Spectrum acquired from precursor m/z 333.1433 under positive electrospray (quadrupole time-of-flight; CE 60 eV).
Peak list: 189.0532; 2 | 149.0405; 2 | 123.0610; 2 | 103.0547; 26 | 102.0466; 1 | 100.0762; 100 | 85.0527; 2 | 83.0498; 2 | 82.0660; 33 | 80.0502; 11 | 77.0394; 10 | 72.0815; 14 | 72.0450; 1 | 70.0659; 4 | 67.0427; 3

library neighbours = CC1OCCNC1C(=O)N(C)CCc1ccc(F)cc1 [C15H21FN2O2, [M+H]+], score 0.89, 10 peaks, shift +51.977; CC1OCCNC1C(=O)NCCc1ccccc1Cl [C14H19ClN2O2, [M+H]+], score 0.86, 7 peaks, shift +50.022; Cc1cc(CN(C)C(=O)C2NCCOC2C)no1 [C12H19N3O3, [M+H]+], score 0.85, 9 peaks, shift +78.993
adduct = [M+H]+
neutral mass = 332.1348
formula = C15H19F3N2O3
smiles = C(Cc1ccccc1OC(F)(F)F)NC(=O)C1NCCOC1C
